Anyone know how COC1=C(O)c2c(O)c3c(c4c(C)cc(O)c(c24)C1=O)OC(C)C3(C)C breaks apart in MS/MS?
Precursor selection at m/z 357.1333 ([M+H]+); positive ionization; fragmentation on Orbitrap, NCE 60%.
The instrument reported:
230.0579 28 C13H10O4+
258.0523 95 C14H10O5+
271.0606 28 C15H11O5+
281.0813 55 C17H13O4+
285.0395 43 C15H9O6+
285.0765 37 C16H13O5+
286.0477 155 C15H10O6+
299.0551 106 C16H11O6+
299.0924 120 C17H15O5+
300.0630 30 C16H12O6+
301.0711 56 C16H13O6+
309.0760 51 C18H13O5+
312.0634 24 C17H12O6+
313.0710 154 C17H13O6+
325.1071 30 C19H17O5+
327.0866 999 C18H15O6+
